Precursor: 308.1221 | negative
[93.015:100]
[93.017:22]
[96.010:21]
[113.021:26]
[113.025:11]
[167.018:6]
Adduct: [M-H]-
Formula: C15H17F2N3O2
Rdbe: 8
Groups: urea, benzene ring, aryl fluoride
Smiles: CCC(NC(=O)NCc1cc(C)no1)c1cc(F)ccc1F
Name: 1-[1-(2,5-difluorophenyl)propyl]-3-[(3-methyl-1,2-oxazol-5-yl)methyl]urea
Instrument: Bruker timsTOF Pro 2
Collision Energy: 60 eV
Ccs: 171.4
